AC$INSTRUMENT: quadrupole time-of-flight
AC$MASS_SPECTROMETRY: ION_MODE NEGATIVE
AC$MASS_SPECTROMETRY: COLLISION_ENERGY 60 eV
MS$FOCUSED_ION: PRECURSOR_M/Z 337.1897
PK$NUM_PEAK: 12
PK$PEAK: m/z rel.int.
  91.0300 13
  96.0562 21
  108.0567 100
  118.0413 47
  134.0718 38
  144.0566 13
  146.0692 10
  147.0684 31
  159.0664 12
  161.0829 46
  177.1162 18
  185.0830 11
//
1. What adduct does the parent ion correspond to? [M-H]-
2. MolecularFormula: C17H22N8
3. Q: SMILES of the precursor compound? Cc1nnc(C2CN(C)CC23CN(c2nnc(C)c(C)c2C#N)C3)[nH]1
